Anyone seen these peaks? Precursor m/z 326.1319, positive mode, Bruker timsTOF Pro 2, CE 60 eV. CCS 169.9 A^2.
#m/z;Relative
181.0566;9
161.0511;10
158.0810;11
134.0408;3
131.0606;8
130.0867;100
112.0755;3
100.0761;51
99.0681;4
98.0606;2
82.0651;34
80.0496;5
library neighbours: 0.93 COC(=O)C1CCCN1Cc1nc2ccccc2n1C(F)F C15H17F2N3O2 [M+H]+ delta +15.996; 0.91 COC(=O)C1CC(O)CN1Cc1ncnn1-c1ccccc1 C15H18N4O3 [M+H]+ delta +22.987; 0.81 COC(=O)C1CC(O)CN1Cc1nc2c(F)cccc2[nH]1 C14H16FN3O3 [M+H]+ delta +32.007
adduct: [M+H]+
candidate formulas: C18H19N3OS (-0.8 ppm), C15H17F2N3O3 (+2.5 ppm), C13H25FNO3PS (-9.4 ppm); 46 CHNOPSFCl formulas within 10 ppm
formula: C15H17F2N3O3
groups: ester, alcohol, methoxy, tertiary amine, benzene ring, pyrrolidine, imidazole
smiles: COC(=O)C1CC(O)CN1Cc1nc2ccccc2n1C(F)F
name: methyl 1-{[1-(difluoromethyl)-1H-1,3-benzodiazol-2-yl]methyl}-4-hydroxypyrrolidine-2-carboxylate
